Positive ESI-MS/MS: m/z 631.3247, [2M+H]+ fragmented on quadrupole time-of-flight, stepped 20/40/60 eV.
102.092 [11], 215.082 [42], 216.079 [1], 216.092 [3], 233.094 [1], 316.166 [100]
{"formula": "C17H21N3O3", "fragments": "316.166 C17H22N3O3+; 215.082 C12H11N2O2+; 102.092 C5H12NO+", "rdbe": "9", "smiles": "COc1cccc(-c2nc(C(=O)N3CCC(CO)C3)c(C)[nH]2)c1"}
